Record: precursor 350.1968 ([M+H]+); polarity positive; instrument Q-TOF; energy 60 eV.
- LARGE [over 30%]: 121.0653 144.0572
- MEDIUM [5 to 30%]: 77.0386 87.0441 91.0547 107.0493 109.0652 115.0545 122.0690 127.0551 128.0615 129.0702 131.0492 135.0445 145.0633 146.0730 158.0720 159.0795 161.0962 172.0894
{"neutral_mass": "349.1889", "fragments": "144.0572 C10H8O+; 135.0445 C8H7O2+; 121.0653 C8H9O+", "diagnostic_ions": "77.0386 = phenyl", "formula": "C19H27NO5", "groups": "amide; methoxy; benzene ring", "smiles": "COc1ccc(C2(CNC(=O)CC3OCCCO3)CCOCC2)cc1"}
